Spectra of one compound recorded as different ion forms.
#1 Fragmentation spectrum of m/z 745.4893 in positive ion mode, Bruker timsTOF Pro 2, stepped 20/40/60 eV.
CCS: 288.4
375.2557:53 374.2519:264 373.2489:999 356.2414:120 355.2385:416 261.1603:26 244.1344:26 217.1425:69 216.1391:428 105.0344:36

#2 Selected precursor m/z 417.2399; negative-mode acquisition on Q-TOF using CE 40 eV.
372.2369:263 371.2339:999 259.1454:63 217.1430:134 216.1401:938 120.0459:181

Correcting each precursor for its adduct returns 372.2410 from 745.4893 as [2M+H]+, 372.2417 from 417.2399 as [M+HCOO]-.
Which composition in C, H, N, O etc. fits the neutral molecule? C22H32N2O3
Which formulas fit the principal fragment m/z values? from the [M+HCOO]- precursor, 371.2339 C22H31N2O3-, 259.1454 C15H19N2O2-, 216.1401 C14H18NO-, 120.0459 C7H6NO-
2D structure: CCC1(C(=O)NCC2CCCCC2O)CCN(C(=O)c2ccccc2)CC1
